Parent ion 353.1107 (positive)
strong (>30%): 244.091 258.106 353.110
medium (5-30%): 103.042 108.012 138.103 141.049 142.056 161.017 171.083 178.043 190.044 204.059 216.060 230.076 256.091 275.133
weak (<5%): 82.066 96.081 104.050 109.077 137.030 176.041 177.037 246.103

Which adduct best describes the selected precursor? [M+H]+. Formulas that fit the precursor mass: C23H16N2S (0.0 ppm), C8H17F4N6O3P (-0.5 ppm), C15H20N4O2S2 (+1.9 ppm), C14H25ClN2O2S2 (-3.3 ppm), C15H23ClFO4P (+7.9 ppm); 108 CHNOPSFCl formulas within 10 ppm. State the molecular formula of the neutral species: C15H20N4O2S2. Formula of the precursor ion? C15H21N4O2S2+. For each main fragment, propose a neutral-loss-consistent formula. 258.106 C14H16N3S+; 244.091 C13H14N3S+; 230.076 C12H12N3S+; 216.060 C11H10N3S+; 204.059 C10H10N3S+; 190.044 C9H8N3S+; 178.043 C8H8N3S+; 161.017 C8H5N2S+. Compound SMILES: CS(=O)(=O)NCC1CCCN(c2nnc(-c3ccccc3)s2)C1. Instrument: Bruker timsTOF Pro 2. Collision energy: 40 eV. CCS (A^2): 179.7.
